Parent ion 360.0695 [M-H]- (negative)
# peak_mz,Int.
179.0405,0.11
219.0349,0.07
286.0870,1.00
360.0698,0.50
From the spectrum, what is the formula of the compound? C16H16ClN5OS. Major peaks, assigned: 219.0349 C9H7N4OS-; 179.0405 C7H7N4S-. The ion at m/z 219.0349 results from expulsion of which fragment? C7H8ClN. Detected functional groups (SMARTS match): amide, thioether, benzene ring, pyrimidine, aryl chloride. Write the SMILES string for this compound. Cc1cc(C)n2c(SCC(=O)Nc3ccc(C)c(Cl)c3)nnc2n1. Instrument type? Bruker timsTOF Pro 2. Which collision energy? 20 eV. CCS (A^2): 185.1.
